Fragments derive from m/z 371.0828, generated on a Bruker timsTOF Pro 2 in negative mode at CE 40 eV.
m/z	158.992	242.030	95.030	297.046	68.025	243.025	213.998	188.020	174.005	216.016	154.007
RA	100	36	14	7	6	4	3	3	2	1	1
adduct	[M+HCOO]-
precursor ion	C14H16FN4O5S-
formula	C13H15FN4O3S
rdbe	8
smiles	O=S(=O)(c1ccc(F)cc1)N1CCC(O)(Cn2ccnn2)C1
